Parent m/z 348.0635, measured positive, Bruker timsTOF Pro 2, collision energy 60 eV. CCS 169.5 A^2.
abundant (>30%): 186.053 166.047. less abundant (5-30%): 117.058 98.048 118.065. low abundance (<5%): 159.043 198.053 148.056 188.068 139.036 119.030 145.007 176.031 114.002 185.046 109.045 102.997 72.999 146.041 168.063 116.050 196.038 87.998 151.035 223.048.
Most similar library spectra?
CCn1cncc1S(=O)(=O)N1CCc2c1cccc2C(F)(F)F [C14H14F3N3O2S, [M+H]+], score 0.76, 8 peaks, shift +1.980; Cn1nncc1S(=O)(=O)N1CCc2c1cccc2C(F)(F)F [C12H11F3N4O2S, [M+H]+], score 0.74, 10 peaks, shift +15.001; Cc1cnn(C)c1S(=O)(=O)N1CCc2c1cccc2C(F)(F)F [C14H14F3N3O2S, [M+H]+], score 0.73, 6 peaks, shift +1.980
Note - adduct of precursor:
[M+H]+
Candidate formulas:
C21H8F3NO (+1.2 ppm), C13H12F3N3O3S (+3.1 ppm), C8H19ClN5O4PS (-6.2 ppm); 107 CHNOPSFCl formulas within 10 ppm
Best-fit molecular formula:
C13H12F3N3O3S
Q: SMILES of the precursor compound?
Cc1onc(N)c1S(=O)(=O)N1CCc2c1cccc2C(F)(F)F
